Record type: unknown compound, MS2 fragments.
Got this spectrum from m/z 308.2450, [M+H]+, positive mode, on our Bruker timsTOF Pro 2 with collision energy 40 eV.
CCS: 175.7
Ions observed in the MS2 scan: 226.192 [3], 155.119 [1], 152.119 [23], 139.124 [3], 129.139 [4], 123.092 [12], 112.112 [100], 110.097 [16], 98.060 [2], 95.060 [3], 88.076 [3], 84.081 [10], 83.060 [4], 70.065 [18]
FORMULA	C16H29N5O
RDBE	5
SMILES	CCN1CCC(NC(=O)CNC(C)Cn2cc(C)cn2)CC1
